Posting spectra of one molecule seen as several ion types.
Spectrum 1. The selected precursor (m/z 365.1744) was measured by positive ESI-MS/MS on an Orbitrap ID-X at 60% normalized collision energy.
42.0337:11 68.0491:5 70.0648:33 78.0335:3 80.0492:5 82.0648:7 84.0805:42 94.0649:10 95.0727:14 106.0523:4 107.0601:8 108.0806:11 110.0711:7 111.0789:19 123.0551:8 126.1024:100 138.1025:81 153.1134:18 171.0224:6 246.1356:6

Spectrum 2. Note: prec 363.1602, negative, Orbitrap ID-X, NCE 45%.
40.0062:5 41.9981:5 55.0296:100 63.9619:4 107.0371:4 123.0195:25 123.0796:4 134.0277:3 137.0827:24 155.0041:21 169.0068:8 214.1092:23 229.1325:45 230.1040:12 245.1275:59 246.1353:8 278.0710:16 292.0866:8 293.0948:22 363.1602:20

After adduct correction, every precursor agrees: 364.1671 from 365.1744 as [M+H]+; 364.1675 from 363.1602 as [M-H]-.
Composition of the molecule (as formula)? C16H24N6O2S
Which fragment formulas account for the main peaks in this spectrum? from the [M+H]+ precursor, 153.1134 C7H13N4+, 138.1025 C7H12N3+, 126.1024 C6H12N3+, 111.0789 C5H9N3+, 70.0648 C4H8N+
Propose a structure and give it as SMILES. O=S(=O)(c1ccc(NCc2nnc(C(C)C)n2C)nc1)N1CCCC1
Exam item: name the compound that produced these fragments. N-{[4-methyl-5-(propan-2-yl)-4H-1,2,4-triazol-3-yl]methyl}-5-(pyrrolidine-1-sulfonyl)pyridin-2-amine
